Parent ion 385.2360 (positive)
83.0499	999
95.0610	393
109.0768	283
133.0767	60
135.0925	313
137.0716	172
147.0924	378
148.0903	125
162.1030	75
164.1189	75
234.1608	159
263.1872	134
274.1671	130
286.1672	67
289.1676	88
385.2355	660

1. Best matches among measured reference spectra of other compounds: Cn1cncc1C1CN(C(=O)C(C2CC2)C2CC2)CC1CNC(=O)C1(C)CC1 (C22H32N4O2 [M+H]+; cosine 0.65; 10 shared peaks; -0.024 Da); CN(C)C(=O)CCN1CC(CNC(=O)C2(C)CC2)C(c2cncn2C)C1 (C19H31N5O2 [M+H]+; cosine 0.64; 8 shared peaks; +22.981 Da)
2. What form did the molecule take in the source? [M+H]+
3. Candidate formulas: C14H30F2N6O4 (-2.4 ppm), C22H34F2OS (-2.9 ppm), C20H28N6O2 (+3.5 ppm), C17H38ClN2O3P (-5.6 ppm), C25H28N4 (-7.0 ppm); 54 CHNOPSFCl formulas within 10 ppm
4. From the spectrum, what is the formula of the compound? C20H28N6O2
5. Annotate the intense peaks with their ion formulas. 263.1872 C14H23N4O+, 234.1608 C13H20N3O+, 147.0924 C9H11N2+, 137.0716 C7H9N2O+, 135.0925 C8H11N2+, 109.0768 C6H9N2+, 95.0610 C5H7N2+, 83.0499 C5H7O+
6. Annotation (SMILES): Cc1cnn(CC(=O)N2CC(CNC(=O)C3(C)CC3)C(c3cncn3C)C2)c1
7. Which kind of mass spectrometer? Bruker timsTOF Pro 2
8. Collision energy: 40 eV
9. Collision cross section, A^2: 195.2
